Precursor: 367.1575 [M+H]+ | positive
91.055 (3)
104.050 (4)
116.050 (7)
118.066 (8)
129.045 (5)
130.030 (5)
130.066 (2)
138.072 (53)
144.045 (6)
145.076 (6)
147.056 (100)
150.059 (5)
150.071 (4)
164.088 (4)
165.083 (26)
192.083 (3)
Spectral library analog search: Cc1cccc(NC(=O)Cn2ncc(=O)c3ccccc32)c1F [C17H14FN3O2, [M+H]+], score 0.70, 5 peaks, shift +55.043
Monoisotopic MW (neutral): 366.1492
Possible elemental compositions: C20H19FN4O2 (+2.8 ppm), C12H20F6N4O2 (+3.2 ppm), C10H23N8O5P (-7.3 ppm); 86 CHNOPSFCl formulas within 10 ppm
What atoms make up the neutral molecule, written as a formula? C20H19FN4O2
Note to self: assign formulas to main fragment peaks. 165.083 C9H10FN2+; 150.059 C8H7FN2+; 145.076 C9H9N2+; 138.072 C8H9FN+; 116.050 C8H6N+
Best-matching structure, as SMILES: O=C(CCn1cnc2ccccc2c1=O)Nc1ccc2c(c1F)CCNC2
Instrument: Bruker timsTOF Pro 2
Collision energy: 60 eV
Collision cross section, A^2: 190.3
